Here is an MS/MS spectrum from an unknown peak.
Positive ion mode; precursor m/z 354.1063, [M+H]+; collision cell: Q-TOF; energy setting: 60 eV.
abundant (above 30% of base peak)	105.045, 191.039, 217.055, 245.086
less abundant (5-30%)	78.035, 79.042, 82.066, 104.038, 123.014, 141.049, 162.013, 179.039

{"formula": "C14H19N5O2S2", "smiles": "CS(=O)(=O)NCC1CCCN(c2nnc(-c3ccccn3)s2)C1"}
